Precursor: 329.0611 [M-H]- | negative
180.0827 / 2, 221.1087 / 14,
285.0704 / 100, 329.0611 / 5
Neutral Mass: 330.0674
Candidate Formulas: C16H14N2O4S (+2.9 ppm), C8H10F4N6O4 (-4.8 ppm), C12H7F5N6 (+9.5 ppm); 93 CHNOPSFCl formulas within 10 ppm
Formula: C16H14N2O4S
Precursor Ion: C16H13N2O4S-
Fragments: 285.0704 C15H13N2O2S-
Neutral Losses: CO2 (carbon dioxide) to 285.0704
Smiles: Cc1ccc(C#N)cc1S(=O)(=O)Nc1cccc(CC(=O)O)c1
Name: 2-[3-(5-cyano-2-methylbenzenesulfonamido)phenyl]acetic acid
Instrument: Bruker timsTOF Pro 2
Collision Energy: 20 eV
Ccs: 172.7
